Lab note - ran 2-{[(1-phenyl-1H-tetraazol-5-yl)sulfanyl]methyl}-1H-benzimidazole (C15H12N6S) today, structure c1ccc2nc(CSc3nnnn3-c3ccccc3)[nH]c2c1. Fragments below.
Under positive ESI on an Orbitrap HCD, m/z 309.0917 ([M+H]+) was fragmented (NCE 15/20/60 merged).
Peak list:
30-100%	119.060 [C7H7N2+] / 131.060 [C8H7N2+] / 163.033 [C8H7N2S+] / 164.040 [C8H8N2S+]
0-5%	309.092 [C15H13N6S+]
